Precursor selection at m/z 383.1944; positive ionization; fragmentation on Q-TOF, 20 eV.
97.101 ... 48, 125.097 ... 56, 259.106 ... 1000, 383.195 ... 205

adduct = [M+H]+
neutral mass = 382.1868
formula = C20H25F3N2O2
precursor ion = C20H26F3N2O2+
smiles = O=C(CC1CCCCC1)N1CCN(C(=O)c2cccc(C(F)(F)F)c2)CC1
